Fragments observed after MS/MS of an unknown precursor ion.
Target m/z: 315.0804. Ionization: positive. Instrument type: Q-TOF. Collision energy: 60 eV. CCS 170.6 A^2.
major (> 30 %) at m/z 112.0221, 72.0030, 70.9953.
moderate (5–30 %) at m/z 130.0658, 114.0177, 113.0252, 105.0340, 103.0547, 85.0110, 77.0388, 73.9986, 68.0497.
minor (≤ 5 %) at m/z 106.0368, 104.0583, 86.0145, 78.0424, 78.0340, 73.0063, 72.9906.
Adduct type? [M+H]+. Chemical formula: C16H14N2O3S. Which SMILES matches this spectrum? Cc1csc(COC(=O)c2nc(C)oc2-c2ccccc2)n1.
